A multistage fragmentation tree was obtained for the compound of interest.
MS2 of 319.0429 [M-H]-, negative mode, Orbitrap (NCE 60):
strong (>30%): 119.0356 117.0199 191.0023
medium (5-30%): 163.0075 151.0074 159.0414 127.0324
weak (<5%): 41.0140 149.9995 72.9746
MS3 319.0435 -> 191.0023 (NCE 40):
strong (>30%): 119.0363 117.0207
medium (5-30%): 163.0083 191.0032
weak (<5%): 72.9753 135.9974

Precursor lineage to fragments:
C12H11N6OS2- -(C5H8N2S)-> C7H3N4OS-
Question: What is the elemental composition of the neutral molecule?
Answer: C12H12N6OS2
Question: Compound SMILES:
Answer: Cc1nc(NC(=O)CSc2ncnc3nc[nH]c23)sc1C
